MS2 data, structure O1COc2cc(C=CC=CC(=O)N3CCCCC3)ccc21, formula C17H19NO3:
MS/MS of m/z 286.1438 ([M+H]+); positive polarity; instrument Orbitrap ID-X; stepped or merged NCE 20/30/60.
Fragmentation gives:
s (> 30 %) at m/z 201.055 [C12H9O3+]; 115.054 [C9H7+]; 286.145 [C17H20NO3+].
m (5–30 %) at m/z 143.049 [C10H7O+]; 135.044 [C8H7O2+]; 171.044 [C11H7O2+]; 69.070 [C5H9+]; 112.076 [C6H10NO+]; 159.044 [C10H7O2+].
w (≤ 5 %) at m/z 173.060 [C11H9O2+]; 86.096 [C5H12N+]; 84.081 [C5H10N+].
